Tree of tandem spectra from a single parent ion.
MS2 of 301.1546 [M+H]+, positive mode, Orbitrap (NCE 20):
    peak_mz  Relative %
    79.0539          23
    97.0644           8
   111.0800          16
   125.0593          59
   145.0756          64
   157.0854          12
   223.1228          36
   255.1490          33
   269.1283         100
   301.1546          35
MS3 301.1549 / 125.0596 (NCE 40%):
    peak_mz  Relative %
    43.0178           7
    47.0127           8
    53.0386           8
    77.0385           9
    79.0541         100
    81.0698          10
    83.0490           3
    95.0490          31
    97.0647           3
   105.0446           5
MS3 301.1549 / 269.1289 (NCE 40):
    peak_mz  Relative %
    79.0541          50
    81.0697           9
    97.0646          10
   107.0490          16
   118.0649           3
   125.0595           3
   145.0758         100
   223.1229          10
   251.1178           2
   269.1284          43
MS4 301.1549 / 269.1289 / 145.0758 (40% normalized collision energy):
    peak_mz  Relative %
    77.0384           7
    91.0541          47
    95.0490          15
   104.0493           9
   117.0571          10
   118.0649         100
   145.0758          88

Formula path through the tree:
C17H21N2O3+, minus C10H12N2O gives C7H9O2+
C17H21N2O3+, minus CH4O gives C16H17N2O2+, minus C7H8O2 gives C9H9N2+
What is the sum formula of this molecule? C17H20N2O3. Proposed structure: COC1CCC(C(=O)O)(n2cc(-c3ccccc3)cn2)CC1.
